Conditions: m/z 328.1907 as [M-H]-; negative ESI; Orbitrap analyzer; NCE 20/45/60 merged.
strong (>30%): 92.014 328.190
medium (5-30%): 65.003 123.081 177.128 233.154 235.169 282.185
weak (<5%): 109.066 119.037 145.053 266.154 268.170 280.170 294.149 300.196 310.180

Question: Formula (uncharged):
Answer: C20H27NO3
Question: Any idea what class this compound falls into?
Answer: Lipids and lipid-like molecules > Steroids and steroid derivatives > Estrane steroids
Question: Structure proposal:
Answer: C12CCC34OC3C(O)=C(C#N)CC4(C)C1CCC1(C)C(O)CCC21
Question: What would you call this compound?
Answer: Trilostane
